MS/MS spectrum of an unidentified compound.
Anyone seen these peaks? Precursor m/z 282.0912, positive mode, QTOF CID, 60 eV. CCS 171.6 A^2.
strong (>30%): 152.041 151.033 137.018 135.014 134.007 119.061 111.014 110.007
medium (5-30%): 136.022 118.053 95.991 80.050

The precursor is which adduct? [M+H]+
Q: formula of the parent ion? C12H16N3O3S+
Name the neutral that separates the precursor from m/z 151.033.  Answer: C5H9NO3
Candidate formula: C12H15N3O3S
Structure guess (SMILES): O=C(CNC(=O)c1cc2c(C)nn(C)c2s1)OCC
Name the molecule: ethyl 2-({1,3-dimethyl-1H-thieno[2,3-c]pyrazol-5-yl}formamido)acetate
